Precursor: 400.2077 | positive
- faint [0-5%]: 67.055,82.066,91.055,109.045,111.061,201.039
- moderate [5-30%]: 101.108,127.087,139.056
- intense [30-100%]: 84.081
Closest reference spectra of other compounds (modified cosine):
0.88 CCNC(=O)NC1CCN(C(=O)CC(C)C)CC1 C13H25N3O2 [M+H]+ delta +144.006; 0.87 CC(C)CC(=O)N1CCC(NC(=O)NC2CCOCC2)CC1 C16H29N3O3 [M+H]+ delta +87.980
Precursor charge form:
[M+H]+
Molecular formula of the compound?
C19H30FN3O3S
Connectivity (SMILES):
CC(NC(=O)NC1CCN(C(C)(C)C)CC1)c1ccc(S(C)(=O)=O)c(F)c1
Which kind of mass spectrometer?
Bruker timsTOF Pro 2
Collision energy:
60 eV
Collision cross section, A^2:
187.9
